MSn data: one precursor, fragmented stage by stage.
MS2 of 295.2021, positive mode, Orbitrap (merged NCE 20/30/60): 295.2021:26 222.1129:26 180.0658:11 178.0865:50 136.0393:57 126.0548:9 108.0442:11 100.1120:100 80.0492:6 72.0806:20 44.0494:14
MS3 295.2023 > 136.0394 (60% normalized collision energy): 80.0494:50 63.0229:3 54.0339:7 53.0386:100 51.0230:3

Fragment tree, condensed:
C16H27N2O3+ -(C9H21NO)-> C7H6NO2+
Anyone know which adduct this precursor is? [M+H]+
What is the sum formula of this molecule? C16H26N2O3
What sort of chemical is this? Benzoic acids and derivatives
Name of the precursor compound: proparacaine
What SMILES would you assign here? CCCOc1ccc(C(=O)OCCN(CC)CC)cc1N
